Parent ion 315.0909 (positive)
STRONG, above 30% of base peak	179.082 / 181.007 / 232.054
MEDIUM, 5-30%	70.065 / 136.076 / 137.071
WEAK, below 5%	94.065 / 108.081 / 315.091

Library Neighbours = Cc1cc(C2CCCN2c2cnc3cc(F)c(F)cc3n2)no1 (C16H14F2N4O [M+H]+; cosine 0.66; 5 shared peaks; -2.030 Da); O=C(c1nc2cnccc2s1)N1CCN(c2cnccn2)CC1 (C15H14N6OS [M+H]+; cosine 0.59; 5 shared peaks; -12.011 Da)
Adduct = [M+H]+
Formula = C15H14N4O2S
Precursor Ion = C15H15N4O2S+
Fragments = 232.054 C11H10N3OS+; 179.082 C9H11N2O2+; 137.071 C7H9N2O+; 136.076 C8H10NO+; 108.081 C7H10N+; 94.065 C6H8N+; 70.065 C4H8N+
Diagnostic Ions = 70.065 = pyrrolinium (proline/pyrrolidine immonium)
Smiles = Cc1cc(C2CCCN2C(=O)c2nc3cccnc3s2)no1
Instrument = Orbitrap ID-X
Collision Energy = 30% (normalized)
